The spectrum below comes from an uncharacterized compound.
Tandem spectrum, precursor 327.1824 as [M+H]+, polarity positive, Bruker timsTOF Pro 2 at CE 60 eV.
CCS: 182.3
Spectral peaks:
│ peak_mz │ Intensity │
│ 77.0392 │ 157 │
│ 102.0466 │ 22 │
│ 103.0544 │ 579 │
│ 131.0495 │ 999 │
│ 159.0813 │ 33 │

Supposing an [M+H]+ ion, M works out to 327.1824 - 1.0073 = 326.1751 Da.
Formula: C18H22N4O2, +2.6 ppm, RDBE 10 (one of 33 candidates at 10 ppm).
Breaking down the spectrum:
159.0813 C11H11O+, loss of C7H12N4O
131.0495 C9H7O+, loss of C9H16N4O
103.0544 C8H7+, loss of C10H16N4O2
77.0392 C6H5+, loss of C12H18N4O2; phenyl
Pieces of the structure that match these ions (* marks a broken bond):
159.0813 *C(=O)c1ccc(C2CCC2)cc1
77.0392 *c1ccc(*)cc1
It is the C18H22N4O2 compound drawn as Cn1ncnc1C1COCCN1C(=O)c1ccc(C2CCC2)cc1.
